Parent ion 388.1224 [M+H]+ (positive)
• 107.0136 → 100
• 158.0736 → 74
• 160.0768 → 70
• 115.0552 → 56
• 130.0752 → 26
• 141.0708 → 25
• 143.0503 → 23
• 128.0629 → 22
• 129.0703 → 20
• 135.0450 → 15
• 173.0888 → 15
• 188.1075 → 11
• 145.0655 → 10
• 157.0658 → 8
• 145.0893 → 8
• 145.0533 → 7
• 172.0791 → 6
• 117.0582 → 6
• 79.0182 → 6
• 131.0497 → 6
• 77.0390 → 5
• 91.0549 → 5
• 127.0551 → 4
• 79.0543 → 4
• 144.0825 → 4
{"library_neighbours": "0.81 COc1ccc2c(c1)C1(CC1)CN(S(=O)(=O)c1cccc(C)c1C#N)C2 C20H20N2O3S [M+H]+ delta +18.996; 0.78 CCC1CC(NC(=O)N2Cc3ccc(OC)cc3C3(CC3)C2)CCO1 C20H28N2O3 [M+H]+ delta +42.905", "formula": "C20H21NO5S", "smiles": "COc1ccc2c(c1)C1(CC1)CN(S(=O)(=O)c1cccc3c1OCCO3)C2", "instrument": "Bruker timsTOF Pro 2", "collision_energy": "60 eV", "ccs": "184.3"}
